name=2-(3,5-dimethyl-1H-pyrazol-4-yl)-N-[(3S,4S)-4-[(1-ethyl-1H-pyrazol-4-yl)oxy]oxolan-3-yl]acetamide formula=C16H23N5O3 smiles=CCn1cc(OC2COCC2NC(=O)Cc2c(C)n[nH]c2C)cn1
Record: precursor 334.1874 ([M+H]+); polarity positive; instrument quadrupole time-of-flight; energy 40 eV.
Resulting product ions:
109.0769 100
113.0716 13
125.0717 4
137.0721 20
154.0987 3
180.1141 3
181.0976 5
198.1245 8
206.1298 4
